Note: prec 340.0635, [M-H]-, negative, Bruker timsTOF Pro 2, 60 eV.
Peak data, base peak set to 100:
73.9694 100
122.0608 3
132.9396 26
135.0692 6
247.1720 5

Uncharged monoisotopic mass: 341.0713. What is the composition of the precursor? C13H15ClN5O2S-. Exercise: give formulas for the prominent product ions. 132.9396 C3ClNOS-. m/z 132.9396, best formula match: C3ClNOS-. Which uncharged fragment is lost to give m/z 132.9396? C10H15N4O. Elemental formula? C13H16ClN5O2S. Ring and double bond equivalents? 8. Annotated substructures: amide, phenol, aryl chloride. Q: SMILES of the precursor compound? CN(Cc1nnc2n1CCCCC2)C(=O)c1snc(O)c1Cl.
